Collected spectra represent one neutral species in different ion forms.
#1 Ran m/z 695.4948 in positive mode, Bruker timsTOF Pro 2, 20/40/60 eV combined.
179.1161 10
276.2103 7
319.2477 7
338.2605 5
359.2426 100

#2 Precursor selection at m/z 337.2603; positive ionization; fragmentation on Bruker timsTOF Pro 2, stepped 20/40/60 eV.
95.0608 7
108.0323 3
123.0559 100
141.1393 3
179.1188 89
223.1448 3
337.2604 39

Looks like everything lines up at 336.2528 from 695.4948 as [2M+Na]+; 336.2530 from 337.2603 as [M+H]+ neutral.
State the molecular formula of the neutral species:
C18H32N4O2
For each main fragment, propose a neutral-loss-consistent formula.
from the [M+H]+ precursor, 179.1188 C10H15N2O+, 141.1393 C8H17N2+, 123.0559 C6H7N2O+, 95.0608 C5H7N2+
What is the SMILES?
CCc1c(C(=O)N2CC(C)N(CCO)C(C)C2)cnn1CC(C)C
